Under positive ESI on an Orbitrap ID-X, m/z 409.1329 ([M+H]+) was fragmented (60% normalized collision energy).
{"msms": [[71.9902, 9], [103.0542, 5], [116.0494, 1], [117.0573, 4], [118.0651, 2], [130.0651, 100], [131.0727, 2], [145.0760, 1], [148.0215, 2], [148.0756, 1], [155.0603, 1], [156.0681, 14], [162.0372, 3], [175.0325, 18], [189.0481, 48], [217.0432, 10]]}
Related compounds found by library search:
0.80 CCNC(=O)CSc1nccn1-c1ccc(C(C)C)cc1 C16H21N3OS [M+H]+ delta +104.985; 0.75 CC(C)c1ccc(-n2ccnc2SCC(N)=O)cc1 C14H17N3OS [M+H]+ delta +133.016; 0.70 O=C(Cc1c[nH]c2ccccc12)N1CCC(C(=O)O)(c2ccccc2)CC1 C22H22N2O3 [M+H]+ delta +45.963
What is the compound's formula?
C21H20N4O3S
Which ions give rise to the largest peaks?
217.0432 C11H9N2OS+, 189.0481 C10H9N2S+, 175.0325 C9H7N2S+, 103.0542 C8H7+
What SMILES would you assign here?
CCOc1ccc(-c2noc(CSc3nccn3-c3ccccc3)n2)cc1OC
